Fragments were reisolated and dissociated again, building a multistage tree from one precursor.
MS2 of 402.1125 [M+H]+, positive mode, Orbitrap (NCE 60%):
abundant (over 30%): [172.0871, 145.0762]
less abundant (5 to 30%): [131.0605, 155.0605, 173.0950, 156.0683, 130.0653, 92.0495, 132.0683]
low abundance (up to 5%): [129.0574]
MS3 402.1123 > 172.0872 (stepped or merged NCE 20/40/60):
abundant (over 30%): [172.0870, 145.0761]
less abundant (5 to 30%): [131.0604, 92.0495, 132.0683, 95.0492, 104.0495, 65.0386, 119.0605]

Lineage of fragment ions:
C19H20N3O5S+ -(C9H10O5S)-> C10H10N3+
Formula	C19H19N3O5S
Smiles	c1cc(C(=O)OC)c(OC)cc1S(=O)(=O)Nc1cc(C)nn1-c1ccccc1
